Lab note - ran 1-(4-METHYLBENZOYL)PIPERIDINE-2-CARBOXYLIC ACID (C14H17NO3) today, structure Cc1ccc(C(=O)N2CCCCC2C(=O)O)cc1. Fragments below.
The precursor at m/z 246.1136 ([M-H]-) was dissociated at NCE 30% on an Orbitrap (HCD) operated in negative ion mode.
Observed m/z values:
82.0656 (5) [C5H8N-]  91.0549 (26) [C7H7-]  110.0608 (44) [C6H8NO-]  198.0923 (9) [C13H12NO-]  200.1077 (100) [C13H14NO-]  202.1234 (26) [C13H16NO-]  232.0977 (7) [C13H14NO3-]  246.1135 (29) [C14H16NO3-]
